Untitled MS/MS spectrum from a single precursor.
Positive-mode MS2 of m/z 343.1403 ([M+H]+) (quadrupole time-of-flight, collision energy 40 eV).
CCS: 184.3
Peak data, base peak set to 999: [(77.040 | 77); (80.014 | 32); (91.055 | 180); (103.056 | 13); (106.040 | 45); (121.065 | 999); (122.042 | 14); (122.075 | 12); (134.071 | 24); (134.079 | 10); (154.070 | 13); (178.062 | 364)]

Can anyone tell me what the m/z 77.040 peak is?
C6H5+
Characteristic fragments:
91.055 = benzyl/tropylium, 77.040 = phenyl
From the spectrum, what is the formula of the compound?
C17H18N4O4
SMILES:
c1ccc(OC)cc1CNC(=O)Cn1c(=O)c(C#N)c(C)n(C)c1=O
What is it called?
2-(5-cyano-3,4-dimethyl-2,6-dioxo-1,2,3,6-tetrahydropyrimidin-1-yl)-N-[(3-methoxyphenyl)methyl]acetamide
